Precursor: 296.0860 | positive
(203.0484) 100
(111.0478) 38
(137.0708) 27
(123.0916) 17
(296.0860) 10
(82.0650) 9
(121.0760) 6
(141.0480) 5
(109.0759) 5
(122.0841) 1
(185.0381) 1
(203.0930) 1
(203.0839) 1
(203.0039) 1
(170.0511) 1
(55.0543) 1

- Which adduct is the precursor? [M+H]+
- Candidate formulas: C13H14FN3O2S (-1.2 ppm), C7H13F4N3O5 (-1.4 ppm), C13H11F6N (-2.9 ppm), C8H17F3NO5P (-3.1 ppm), C8H17N5O3S2 (+4.9 ppm); 22 CHNOPSFCl formulas within 5 ppm
- Which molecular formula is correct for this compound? C13H14FN3O2S
- Precursor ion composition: C13H15FN3O2S+
- Annotated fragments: 141.0480 C6H9N2S+; 123.0916 C7H11N2+; 121.0760 C7H9N2+; 109.0759 C6H9N2+
- What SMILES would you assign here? O=S(=O)(Nc1ccc(F)cc1)c1cn2c(n1)CCCC2
- Instrument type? Orbitrap ID-X
- Which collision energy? NCE 30
